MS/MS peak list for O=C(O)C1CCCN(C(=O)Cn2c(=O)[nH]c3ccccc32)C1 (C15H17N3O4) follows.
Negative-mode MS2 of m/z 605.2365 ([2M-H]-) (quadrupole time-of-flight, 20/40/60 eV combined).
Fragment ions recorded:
abundant, above 30% of base peak | 302.115
less abundant, 5-30% | 258.125 / 173.035 / 145.040 / 128.071
CCS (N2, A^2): 282.5
